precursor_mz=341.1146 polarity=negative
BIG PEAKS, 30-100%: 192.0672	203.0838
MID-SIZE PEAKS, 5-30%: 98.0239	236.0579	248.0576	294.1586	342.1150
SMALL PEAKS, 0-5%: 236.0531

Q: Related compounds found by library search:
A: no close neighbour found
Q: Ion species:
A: [M-H]-
Q: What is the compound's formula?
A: C18H18N2O5
Q: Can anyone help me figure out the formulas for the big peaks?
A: 248.0576 C12H10NO5-; 236.0579 C11H10NO5-; 203.0838 C11H11N2O2-; 192.0672 C10H10NO3-; 98.0239 C4H4NO2-
Q: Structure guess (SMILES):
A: c1(C(=O)O)oc(CNC(=O)C2CC(=O)N(c3ccccc3)C2)cc1C
Q: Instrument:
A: Bruker timsTOF Pro 2
Q: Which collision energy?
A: 20 eV
Q: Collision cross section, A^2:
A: 191.5
